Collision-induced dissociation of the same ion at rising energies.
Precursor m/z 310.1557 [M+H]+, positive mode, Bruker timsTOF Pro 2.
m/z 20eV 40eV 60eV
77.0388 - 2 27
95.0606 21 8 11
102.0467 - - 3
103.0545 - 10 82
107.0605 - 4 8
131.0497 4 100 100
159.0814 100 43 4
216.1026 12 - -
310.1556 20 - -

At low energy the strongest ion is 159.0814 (C11H11O+), but at high energy 131.0497 (C9H7O+) outgrows it.
{"fragments": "216.1026 C13H14NO2+, 159.0814 C11H11O+, 131.0497 C9H7O+, 103.0545 C8H7+, 95.0606 C5H7N2+, 77.0388 C6H5+", "formula": "C18H19N3O2", "smiles": "O=C(CNC(=O)c1ccc(C2CCC2)cc1)Nc1cccnc1", "name": "2-[(4-cyclobutylphenyl)formamido]-N-(pyridin-3-yl)acetamide"}
